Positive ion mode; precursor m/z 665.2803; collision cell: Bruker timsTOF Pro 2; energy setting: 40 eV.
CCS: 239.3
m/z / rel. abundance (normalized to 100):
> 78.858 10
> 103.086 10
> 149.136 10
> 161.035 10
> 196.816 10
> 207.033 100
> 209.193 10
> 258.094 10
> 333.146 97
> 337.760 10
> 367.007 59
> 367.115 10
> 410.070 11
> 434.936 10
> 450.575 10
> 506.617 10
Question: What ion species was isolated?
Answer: [2M+H]+
Question: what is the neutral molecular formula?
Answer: C17H20N2O5
Question: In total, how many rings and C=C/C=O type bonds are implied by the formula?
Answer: 9
Question: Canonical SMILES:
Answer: O=C(O)CC1CN(C(=O)c2cccc(N3CCCC3=O)c2)CCO1
